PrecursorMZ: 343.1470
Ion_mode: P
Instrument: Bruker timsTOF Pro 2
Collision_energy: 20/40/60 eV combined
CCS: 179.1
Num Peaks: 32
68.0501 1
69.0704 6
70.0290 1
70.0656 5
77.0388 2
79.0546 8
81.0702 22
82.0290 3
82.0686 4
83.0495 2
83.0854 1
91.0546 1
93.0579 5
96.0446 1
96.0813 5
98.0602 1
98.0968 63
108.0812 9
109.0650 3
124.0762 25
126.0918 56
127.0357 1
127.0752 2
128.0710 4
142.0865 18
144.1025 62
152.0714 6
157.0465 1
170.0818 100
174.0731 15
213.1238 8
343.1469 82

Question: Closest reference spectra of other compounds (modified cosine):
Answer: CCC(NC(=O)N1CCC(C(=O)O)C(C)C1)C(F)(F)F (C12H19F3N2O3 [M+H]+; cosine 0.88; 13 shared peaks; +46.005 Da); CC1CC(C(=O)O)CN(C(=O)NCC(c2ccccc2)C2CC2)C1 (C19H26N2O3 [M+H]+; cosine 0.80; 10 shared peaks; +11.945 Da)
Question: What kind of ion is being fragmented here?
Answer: [M+H]+
Question: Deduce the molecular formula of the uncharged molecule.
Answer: C16H20F2N2O4
Question: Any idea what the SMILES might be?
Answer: CC1CN(C(=O)NCCOc2ccc(F)cc2F)CCC1C(=O)O
